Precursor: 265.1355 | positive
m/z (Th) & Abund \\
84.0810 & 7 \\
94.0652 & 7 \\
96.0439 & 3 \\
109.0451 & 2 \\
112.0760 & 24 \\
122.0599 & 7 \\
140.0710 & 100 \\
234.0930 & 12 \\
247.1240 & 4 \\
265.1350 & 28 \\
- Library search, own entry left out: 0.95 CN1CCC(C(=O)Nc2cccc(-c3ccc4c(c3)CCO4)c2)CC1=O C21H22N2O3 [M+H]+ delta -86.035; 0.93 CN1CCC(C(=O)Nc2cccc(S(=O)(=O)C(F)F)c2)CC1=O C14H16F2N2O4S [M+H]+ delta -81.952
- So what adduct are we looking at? [M+H]+
- Neutral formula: C14H17FN2O2
- Give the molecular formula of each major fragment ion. 247.1240 C14H16FN2O+, 234.0930 C13H13FNO2+, 140.0710 C7H10NO2+, 122.0599 C7H8NO+, 112.0760 C6H10NO+, 94.0652 C6H8N+, 84.0810 C5H10N+
- Key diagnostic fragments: 109.0451 = fluorobenzyl, 84.0810 = tetrahydropyridinium (piperidine type)
- Present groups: amide; lactam; benzene ring; aryl fluoride
- Elucidated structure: c1cc(NC(=O)C2CCN(C)C(=O)C2)cc(C)c1F
- Which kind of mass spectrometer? Bruker timsTOF Pro 2
- Energy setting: stepped 20/40/60 eV
- Collision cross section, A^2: 166.0
